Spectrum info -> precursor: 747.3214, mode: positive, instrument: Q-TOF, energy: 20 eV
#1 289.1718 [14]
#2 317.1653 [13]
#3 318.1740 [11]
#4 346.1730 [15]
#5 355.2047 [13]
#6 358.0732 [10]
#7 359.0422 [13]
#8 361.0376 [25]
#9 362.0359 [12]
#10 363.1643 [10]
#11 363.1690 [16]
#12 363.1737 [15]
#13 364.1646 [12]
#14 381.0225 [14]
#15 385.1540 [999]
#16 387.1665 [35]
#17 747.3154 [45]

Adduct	[2M+Na]+
Formula	C16H24F2N2O5
Precursor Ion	C32H48F4N4NaO10+
Smiles	CC(=O)N(CC(=O)O)CC1CN(C(=O)C2CCC(F)(F)CC2)CCO1
